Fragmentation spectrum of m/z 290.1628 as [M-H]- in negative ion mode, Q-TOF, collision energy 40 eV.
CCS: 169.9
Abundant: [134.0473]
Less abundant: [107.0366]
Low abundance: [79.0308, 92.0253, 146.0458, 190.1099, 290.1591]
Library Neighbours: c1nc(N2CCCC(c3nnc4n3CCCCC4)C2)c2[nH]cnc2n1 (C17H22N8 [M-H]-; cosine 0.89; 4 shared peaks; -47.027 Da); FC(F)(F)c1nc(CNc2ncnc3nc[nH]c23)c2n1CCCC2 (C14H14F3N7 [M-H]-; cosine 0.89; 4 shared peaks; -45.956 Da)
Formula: C14H21N5O2
Fragments: 134.0473 C5H4N5-
Groups: alcohol; pyrazole; pyrimidine
Smiles: [nH]1ncc2c(NCC(C)(C)C3(O)CCOCC3)ncnc12
